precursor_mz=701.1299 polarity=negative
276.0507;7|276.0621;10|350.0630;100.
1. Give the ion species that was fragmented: [2M-H]-
2. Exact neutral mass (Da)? 351.0696
3. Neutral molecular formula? C17H18ClNO3S
4. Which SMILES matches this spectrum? c1cc(CN2CC(CO)C(c3ccsc3)C2)c(Cl)c(C(=O)O)c1
5. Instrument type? Bruker timsTOF Pro 2
6. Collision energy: 20 eV
7. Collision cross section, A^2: 258.4
